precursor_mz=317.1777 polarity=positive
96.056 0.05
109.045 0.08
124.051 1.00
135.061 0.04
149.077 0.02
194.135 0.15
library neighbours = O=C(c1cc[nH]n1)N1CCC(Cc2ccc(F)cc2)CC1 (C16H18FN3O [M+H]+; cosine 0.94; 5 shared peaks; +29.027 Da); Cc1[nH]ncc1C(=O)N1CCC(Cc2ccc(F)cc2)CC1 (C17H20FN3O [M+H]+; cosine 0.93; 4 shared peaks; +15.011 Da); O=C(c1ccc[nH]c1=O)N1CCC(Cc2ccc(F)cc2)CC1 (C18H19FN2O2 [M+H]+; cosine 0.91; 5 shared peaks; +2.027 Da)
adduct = [M+H]+
neutral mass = 316.1699
candidate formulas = C19H25ClN2 (-0.6 ppm), C17H21FN4O (+1.5 ppm), C16H26ClFN2O (-4.3 ppm); 25 CHNOPSFCl formulas within 10 ppm
formula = C17H21FN4O
fragments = 194.135 C12H17FN+; 135.061 C9H8F+; 124.051 C5H6N3O+; 109.045 C7H6F+; 96.056 C4H6N3+
rdbe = 9
smiles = Cn1nccc1NC(=O)N1CCC(Cc2cccc(F)c2)CC1
instrument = Bruker timsTOF Pro 2
collision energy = 40 eV
ccs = 184.8
